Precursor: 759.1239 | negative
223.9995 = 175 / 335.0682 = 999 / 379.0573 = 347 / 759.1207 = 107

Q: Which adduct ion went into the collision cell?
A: [2M-H]-
Q: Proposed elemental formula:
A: C14H15F3N2O5S
Q: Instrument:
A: Bruker timsTOF Pro 2
Q: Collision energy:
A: 20/40/60 eV combined
Q: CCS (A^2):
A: 246.2
